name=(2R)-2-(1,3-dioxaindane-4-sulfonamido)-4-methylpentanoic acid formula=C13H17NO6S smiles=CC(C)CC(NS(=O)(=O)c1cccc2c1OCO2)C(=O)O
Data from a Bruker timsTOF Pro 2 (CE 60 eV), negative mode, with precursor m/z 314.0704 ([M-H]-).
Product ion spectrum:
strong (>30%): 91.019 [C6H3O-]
medium (5-30%): 65.003 77.965 [NO2S-]
weak (<5%): 108.021 [C6H4O2-] 123.009 200.002 [C7H6NO4S-]
